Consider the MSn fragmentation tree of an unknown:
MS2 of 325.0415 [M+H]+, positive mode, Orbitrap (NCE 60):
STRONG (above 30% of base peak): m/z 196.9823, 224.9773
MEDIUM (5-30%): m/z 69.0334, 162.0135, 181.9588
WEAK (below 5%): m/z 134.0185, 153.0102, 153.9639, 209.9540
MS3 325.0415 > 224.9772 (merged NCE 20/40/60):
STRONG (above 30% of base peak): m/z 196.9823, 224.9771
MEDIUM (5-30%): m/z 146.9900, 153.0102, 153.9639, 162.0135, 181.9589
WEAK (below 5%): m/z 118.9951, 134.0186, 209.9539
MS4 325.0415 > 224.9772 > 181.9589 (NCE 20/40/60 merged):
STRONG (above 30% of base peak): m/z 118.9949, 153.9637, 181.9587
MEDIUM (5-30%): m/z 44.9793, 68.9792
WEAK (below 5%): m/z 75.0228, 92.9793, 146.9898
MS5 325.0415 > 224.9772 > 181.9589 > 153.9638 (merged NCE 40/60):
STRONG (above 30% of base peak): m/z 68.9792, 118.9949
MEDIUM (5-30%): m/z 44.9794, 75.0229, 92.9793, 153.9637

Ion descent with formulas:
C14H14ClN2O3S+ -(C4H8N2O)-> C10H6ClO2S+ -(C2H3O)-> C8H3ClOS+ -(CO)-> C7H3ClS+
State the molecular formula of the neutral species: C14H13ClN2O3S. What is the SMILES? COc1ccc2c(Cl)c(C(=O)NNC(=O)C3CC3)sc2c1.
